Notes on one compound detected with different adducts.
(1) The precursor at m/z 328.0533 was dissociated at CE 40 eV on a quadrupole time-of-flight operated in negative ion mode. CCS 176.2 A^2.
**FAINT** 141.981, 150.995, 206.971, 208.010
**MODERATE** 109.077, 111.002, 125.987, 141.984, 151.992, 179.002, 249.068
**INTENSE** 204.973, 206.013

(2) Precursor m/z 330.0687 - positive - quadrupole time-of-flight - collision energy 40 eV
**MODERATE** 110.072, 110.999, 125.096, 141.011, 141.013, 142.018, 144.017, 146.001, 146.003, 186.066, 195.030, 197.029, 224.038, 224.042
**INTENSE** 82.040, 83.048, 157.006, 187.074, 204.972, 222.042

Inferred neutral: 329.0606 from 328.0533 as [M-H]-, 329.0614 from 330.0687 as [M+H]+
Chemical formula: C13H16ClN3O3S. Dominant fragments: from the [M-H]- precursor, 204.973 C7H6ClO3S-, 109.077 C6H9N2-. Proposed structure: COc1ccc(S(=O)(=O)Nc2ccn(C(C)C)n2)cc1Cl.
